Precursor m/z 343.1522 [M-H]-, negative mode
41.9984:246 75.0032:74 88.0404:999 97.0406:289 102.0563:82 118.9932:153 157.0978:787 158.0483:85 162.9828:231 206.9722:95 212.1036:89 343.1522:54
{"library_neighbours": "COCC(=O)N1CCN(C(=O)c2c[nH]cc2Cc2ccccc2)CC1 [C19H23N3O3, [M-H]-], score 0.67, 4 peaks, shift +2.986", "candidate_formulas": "C14H22F2N6S (0.0 ppm), C16H20N6O3 (-0.6 ppm), C16H28N2O2S2 (+0.7 ppm), C24H24S (-1.1 ppm), C13H29FN2O3S2 (-2.6 ppm); 29 CHNOPSFCl formulas within 5 ppm", "formula": "C16H20N6O3", "smiles": "COCC(=O)N1CCN(C(=O)Cn2nnnc2-c2ccccc2)CC1", "instrument": "Orbitrap ID-X, MSn scans merged into one pseudo-MS2", "collision_energy": "NCE 15/20/40/60 merged"}
